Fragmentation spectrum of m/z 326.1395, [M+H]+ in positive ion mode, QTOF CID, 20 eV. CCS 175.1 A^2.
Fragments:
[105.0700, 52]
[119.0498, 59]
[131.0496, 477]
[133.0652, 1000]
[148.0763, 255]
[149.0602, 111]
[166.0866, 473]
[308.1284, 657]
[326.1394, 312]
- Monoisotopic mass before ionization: 325.1314
- Precursor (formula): C19H20NO4+
- Note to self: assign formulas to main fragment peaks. 308.1284 C19H18NO3+, 166.0866 C9H12NO2+, 148.0763 C9H10NO+, 133.0652 C9H9O+, 131.0496 C9H7O+
- State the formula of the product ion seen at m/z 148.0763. C9H10NO+
- Determine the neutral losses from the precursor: H2O (water) to 308.1284
- Formula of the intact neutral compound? C19H19NO4
- Unsaturation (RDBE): 11
- Functional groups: carboxylic acid, amide, benzene ring
- Predicted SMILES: O=C(O)c1ccc(CCNC(=O)C2CCOc3ccccc32)cc1
